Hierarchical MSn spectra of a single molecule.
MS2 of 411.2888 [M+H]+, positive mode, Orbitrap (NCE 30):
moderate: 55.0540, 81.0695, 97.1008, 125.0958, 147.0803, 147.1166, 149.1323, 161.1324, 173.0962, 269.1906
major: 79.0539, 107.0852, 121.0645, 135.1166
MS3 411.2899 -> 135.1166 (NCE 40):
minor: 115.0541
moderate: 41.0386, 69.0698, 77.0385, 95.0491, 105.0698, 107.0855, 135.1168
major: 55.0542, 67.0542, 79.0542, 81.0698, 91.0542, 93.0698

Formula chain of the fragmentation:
C27H39O3+ -(C17H24O3)-> C10H15+
FORMULA	C27H38O3
SMILES	CC12C=CC(=O)C=C1CCC1C2CCC2(C)C(OC(=O)CCC3CCCC3)CCC12
NAME	Boldenone Cypionate
